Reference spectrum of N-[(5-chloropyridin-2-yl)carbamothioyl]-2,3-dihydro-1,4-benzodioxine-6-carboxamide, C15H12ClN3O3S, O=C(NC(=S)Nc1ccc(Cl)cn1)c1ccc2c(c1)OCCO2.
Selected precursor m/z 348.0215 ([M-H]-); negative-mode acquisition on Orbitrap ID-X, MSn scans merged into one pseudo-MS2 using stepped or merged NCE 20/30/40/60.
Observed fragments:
strong (>30%): 41.9983 [CNO-] 178.0502 [C9H8NO3-]
medium (5-30%): 127.0062 [C5H4ClN2-]
